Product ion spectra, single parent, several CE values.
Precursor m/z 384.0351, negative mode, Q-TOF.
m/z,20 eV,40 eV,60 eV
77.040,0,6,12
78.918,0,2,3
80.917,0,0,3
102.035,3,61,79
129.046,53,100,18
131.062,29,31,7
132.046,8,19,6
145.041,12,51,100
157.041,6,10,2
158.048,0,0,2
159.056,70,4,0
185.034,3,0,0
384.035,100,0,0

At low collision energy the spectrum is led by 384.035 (C18H15BrN3O2-); at high energy, 145.041 (C8H5N2O-) takes over.
1. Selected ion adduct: [M-H]-
2. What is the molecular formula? C18H16BrN3O2
3. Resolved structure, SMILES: CC(NC(=O)Cn1ncc(=O)c2ccccc21)c1ccc(Br)cc1
